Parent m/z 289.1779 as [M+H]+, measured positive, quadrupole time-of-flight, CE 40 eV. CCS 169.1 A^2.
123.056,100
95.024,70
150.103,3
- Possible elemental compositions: C14H20N6O (+2.7 ppm), C14H28N2S2 (+4.3 ppm), C18H24O3 (-6.7 ppm), C16H29ClS (+9.6 ppm); 15 CHNOPSFCl formulas within 10 ppm
- Candidate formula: C14H20N6O
- Determine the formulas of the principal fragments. 123.056 C6H7N2O+; 95.024 C4H3N2O+
- Functional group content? amide, piperidine, pyrazole
- SMILES: CCn1cc(C(=O)N2CCCCC2c2n[nH]c(C)n2)cn1
- Chemical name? 1-(1-ethyl-1H-pyrazole-4-carbonyl)-2-(5-methyl-1H-1,2,4-triazol-3-yl)piperidine
